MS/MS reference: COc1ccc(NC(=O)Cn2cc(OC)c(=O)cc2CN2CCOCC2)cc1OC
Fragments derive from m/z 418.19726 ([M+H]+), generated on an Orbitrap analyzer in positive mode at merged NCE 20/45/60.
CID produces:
dominant (> 30 %): 100.07515, 163.06246, 319.12875, 418.19669 | intermediate (5–30 %): 56.04917, 70.06472, 126.05450, 138.05476, 166.08627 | minor (≤ 5 %): 72.08037, 152.07037, 225.12363
